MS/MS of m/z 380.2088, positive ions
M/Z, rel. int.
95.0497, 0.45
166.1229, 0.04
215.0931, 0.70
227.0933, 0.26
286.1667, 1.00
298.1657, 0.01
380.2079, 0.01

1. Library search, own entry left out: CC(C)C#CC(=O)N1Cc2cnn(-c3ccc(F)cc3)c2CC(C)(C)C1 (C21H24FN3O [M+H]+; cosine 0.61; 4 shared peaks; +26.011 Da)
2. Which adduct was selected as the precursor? [M+H]+
3. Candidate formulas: C21H25N5O2 (+1.8 ppm), C21H33NOS2 (+3.1 ppm), C17H33NO6S (-3.5 ppm), C13H29F4N5OS (-3.6 ppm), C14H30FN7S2 (+7.1 ppm); 42 CHNOPSFCl formulas within 10 ppm
4. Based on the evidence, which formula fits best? C21H25N5O2
5. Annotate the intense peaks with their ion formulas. 286.1667 C15H20N5O+, 227.0933 C12H11N4O+, 215.0931 C11H11N4O+, 166.1229 C10H16NO+, 95.0497 C6H7O+
6. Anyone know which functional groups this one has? tertiary amine, benzene ring, furan, pyrimidine
7. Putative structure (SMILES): Cc1ccc2c(c1)c(=O)n(C)c1nnc(CN(Cc3ccc(C)o3)C(C)C)n21
8. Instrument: Bruker timsTOF Pro 2
9. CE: 20 eV
10. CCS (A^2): 191.2
